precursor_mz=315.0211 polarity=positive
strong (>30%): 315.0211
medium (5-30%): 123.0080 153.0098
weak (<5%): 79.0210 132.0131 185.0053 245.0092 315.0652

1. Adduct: [M+H]+
2. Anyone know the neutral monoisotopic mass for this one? 314.0141
3. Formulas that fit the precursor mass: C13H7ClN6S (-1.0 ppm), C11H3FN8OS (+1.2 ppm), C10H10N4O4S2 (-1.7 ppm), C16H5F3N2S (+4.0 ppm), C8H11ClN2O9 (-4.7 ppm); 48 CHNOPSFCl formulas within 5 ppm
4. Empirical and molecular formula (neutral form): C13H7ClN6S
5. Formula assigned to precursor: C13H8ClN6S+
6. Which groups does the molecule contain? benzene ring, aryl chloride
7. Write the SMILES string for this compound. n1ccnc(-c2nn3c(-c4cccc(Cl)c4)nnc3s2)c1
8. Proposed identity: 3-(3-chlorophenyl)-6-(2-pyrazinyl)[1,2,4]triazolo[3,4-b][1,3,4]thiadiazole
9. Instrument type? Orbitrap ID-X
10. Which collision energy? NCE 20%
